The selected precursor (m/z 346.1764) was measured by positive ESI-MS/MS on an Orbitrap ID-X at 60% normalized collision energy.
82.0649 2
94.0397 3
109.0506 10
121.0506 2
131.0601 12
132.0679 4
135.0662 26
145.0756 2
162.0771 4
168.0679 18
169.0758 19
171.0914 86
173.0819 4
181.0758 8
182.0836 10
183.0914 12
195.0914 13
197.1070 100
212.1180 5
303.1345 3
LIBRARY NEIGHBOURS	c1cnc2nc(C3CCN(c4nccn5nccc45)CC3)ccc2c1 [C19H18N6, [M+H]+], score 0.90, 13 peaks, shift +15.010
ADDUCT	[M+H]+
FORMULA	C19H19N7
GROUPS	pyridine; piperidine
SMILES	Cc1nnc2c(N3CCC(c4ccc5cccnc5n4)CC3)nccn12
